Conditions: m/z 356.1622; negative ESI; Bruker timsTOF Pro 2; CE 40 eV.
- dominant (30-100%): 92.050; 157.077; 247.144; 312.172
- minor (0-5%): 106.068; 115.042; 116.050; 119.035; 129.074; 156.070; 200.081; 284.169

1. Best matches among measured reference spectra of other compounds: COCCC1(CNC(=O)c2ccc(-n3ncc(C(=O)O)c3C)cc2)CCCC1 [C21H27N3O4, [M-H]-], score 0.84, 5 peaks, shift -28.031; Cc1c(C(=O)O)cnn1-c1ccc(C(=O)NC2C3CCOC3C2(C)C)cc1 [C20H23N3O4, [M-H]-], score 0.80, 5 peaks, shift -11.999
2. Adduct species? [M-H]-
3. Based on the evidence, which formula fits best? C19H23N3O4
4. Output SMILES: Cc1c(C(=O)O)cnn1-c1ccc(C(=O)NC(C)C2CCOCC2)cc1
